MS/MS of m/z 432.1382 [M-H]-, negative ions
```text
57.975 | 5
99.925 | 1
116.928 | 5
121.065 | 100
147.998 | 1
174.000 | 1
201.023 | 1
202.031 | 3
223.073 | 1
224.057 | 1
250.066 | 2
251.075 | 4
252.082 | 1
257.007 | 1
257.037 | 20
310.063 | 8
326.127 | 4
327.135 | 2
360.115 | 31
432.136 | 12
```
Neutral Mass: 433.1460
Formula: C24H23N3O3S
Precursor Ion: C24H22N3O3S-
Rdbe: 15
Groups: amide, benzene ring, thiazole, pyrimidine
Smiles: Cc1ccc(C)c(OC(C)C(=O)Nc2ccc(-c3csc4nc(C)cc(=O)n34)cc2)c1
Instrument: Orbitrap ID-X
Collision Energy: stepped or merged NCE 20/30/60
